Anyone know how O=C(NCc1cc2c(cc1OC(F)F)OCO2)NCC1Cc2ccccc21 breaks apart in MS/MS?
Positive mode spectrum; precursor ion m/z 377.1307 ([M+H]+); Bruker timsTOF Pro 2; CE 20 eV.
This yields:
134.0971	11
151.0395	100	C8H7O3+
160.0761	7	C10H10NO+
178.0506	37
189.1030	12
198.0566	7	C9H9FNO3+
201.0364	98	C9H7F2O3+
377.1312	40	C19H19F2N2O4+
CCS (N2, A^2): 180.9
